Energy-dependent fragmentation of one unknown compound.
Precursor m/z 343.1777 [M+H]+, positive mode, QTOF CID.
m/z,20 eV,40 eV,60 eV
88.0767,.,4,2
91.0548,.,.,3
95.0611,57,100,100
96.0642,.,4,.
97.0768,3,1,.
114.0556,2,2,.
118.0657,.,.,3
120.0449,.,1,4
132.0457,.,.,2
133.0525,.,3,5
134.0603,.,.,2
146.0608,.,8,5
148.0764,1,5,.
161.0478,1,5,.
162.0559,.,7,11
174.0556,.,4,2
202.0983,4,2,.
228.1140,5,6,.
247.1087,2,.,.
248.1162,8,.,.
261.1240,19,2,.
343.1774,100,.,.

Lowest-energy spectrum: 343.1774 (C18H23N4O3+) on top. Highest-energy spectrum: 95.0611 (C5H7N2+) on top.
1. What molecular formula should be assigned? C18H22N4O3
2. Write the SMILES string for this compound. Cn1nccc1CN1CC(C(=O)N2CCOCC2)Oc2ccccc21
